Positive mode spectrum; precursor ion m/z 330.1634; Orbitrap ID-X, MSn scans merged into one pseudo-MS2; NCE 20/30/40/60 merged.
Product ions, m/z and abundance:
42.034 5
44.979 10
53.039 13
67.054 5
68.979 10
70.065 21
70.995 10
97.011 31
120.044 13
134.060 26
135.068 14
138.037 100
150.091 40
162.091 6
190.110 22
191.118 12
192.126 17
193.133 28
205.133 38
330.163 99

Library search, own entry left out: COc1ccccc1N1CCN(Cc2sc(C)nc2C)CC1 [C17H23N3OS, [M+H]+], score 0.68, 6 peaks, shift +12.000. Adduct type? [M+H]+. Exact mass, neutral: 329.1562. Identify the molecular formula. C18H23N3OS. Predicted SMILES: COc1ccccc1N1CCN(Cc2nc3c(s2)CCC3)CC1. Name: 1-({4H,5H,6H-cyclopenta[d][1,3]thiazol-2-yl}methyl)-4-(2-methoxyphenyl)piperazine.
